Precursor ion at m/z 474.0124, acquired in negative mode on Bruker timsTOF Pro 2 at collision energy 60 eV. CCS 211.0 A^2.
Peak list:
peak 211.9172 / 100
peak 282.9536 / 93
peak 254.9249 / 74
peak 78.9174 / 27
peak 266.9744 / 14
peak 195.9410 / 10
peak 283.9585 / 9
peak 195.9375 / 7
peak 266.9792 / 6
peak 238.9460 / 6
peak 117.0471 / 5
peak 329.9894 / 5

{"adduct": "[M-H]-", "formula": "C20H18BrN3O4S", "smiles": "c1(SC(C)C(=O)Nc2ccc3c(c2)OCO3)nc2ccc(Br)cc2c(=O)n1CC"}
